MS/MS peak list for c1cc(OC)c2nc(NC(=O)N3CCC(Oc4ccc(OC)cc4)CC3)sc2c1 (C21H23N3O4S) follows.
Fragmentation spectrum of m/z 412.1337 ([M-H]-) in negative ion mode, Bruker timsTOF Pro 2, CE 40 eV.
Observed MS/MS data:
m/z;RelativeIntensity;ion
108.0214;100;
288.0809;39;C14H14N3O2S-
190.9919;38;C8H3N2O2S-
397.1089;35;C20H19N3O4S-
123.0448;27;C7H7O2-
412.1331;21;C21H22N3O4S-
273.0574;13;
274.0653;9;C13H12N3O2S-
179.0280;8;C8H7N2OS-
231.0600;7;C12H11N2OS-
230.0524;6;
164.0049;5;C7H4N2OS-
